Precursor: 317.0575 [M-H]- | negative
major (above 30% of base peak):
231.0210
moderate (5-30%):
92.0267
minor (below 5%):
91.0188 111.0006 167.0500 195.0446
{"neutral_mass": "318.0659", "formula": "C17H15ClO4", "fragments": "231.0210 C13H8ClO2-; 92.0267 C6H4O-; 91.0188 C6H3O-", "class": "Benzenoids > Benzene and substituted derivatives > Benzophenones", "name": "Fenofibric acid", "smiles": "CC(C)(Oc1ccc(C(=O)c2ccc(Cl)cc2)cc1)C(=O)O", "instrument": "Orbitrap ID-X, MSn scans merged into one pseudo-MS2", "collision_energy": "stepped or merged NCE 15/20/40/60"}
